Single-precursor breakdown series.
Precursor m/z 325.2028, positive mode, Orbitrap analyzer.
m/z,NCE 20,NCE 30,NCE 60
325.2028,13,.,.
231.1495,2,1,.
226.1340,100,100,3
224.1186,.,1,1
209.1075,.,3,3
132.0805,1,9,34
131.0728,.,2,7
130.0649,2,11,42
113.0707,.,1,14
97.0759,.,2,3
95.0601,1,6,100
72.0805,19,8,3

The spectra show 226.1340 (C14H16N3+) as the strongest signal at low energy, with 95.0601 (C5H7N2+) taking its place at high energy.
1. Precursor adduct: [M+H]+
2. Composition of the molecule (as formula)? C19H24N4O
3. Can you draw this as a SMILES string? Cc1cc(CN2Cc3ccccc3CC2C(=O)N2CCCC2)n[nH]1
